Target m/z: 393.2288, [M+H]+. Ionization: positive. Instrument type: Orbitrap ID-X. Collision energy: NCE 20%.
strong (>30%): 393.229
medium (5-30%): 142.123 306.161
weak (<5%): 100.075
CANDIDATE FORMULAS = C23H28N4O2 (+0.8 ppm), C20H37FO2S2 (-1.0 ppm), C22H33ClN2O2 (-3.9 ppm); 29 CHNOPSFCl formulas within 5 ppm
FORMULA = C23H28N4O2
FRAGMENTS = 306.161 C19H20N3O+, 142.123 C8H16NO+
SMILES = C1CN(CC(CC)Nc2nc(-c3ccc(OC)cc3)nc3ccccc23)CCO1
NAME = 2-(4-METHOXYPHENYL)-N-[1-(MORPHOLIN-4-YL)BUTAN-2-YL]QUINAZOLIN-4-AMINE
